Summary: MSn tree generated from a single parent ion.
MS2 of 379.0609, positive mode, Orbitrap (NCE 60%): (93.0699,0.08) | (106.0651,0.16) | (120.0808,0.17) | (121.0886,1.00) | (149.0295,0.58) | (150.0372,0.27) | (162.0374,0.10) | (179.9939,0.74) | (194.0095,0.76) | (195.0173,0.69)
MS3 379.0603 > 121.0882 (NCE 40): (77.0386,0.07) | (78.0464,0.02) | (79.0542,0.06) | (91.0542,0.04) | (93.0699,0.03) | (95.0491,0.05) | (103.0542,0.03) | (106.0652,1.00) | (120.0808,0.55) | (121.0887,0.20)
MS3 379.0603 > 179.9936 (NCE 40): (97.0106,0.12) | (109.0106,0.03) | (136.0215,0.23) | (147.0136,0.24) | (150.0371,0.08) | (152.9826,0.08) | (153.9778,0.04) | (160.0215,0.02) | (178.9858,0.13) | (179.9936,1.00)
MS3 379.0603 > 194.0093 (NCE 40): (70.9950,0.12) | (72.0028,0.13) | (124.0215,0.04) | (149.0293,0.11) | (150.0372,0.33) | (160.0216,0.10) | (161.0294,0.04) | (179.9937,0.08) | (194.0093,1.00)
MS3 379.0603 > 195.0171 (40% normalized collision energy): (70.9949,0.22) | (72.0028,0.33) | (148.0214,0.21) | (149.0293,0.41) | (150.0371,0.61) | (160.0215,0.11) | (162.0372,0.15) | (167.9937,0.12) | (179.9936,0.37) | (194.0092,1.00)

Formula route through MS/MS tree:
C17H19N2O2S3+ -(C9H8NO2S3)-> C8H11N+
C17H19N2O2S3+ -(C9H13NO2S)-> C8H6NS2+
C17H19N2O2S3+ -(C8H11NO2S)-> C9H8NS2+
C17H19N2O2S3+ -(C8H10NO2S)-> C9H9NS2+
Question: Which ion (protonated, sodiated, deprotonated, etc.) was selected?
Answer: [M+H]+
Question: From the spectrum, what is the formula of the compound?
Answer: C17H18N2O2S3
Question: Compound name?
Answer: N-(3,5-dimethylphenyl)-2-methyl-5-(4-methyl-1,3-thiazol-2-yl)thiophene-3-sulfonamide
Question: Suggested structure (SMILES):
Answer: Cc1cc(C)cc(NS(=O)(=O)c2cc(-c3nc(C)cs3)sc2C)c1
